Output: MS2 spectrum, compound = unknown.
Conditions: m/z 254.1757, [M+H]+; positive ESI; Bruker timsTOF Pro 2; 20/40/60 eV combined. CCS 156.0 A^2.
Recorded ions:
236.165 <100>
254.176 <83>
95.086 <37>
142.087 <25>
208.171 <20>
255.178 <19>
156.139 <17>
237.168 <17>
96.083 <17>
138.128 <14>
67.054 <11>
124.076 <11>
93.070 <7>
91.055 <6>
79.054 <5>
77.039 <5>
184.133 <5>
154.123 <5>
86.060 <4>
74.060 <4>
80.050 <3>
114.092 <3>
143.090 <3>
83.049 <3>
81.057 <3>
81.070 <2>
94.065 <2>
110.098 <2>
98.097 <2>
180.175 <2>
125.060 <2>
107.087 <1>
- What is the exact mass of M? 253.1678
- Composition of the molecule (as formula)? C14H23NO3
- Any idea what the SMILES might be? C=CC(C)(O)C(=O)N1CCOC2(CCCCC2)C1
